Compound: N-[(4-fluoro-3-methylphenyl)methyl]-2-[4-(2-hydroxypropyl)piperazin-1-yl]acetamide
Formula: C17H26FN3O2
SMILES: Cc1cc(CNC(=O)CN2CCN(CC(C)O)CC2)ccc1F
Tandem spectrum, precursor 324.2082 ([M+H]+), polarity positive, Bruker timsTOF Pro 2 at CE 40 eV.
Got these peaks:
[157.134,100](C8H17N2O+)  [98.084,65](C5H10N2+)  [123.061,44](C8H8F+)  [114.092,28](C6H12NO+)  [97.076,18](C5H9N2+)  [70.065,15](C4H8N+)  [100.076,13](C5H10NO+)  [142.111,12](C7H14N2O+)  [139.123,9](C8H15N2+)  [113.108,8](C6H13N2+)
CCS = 180.1
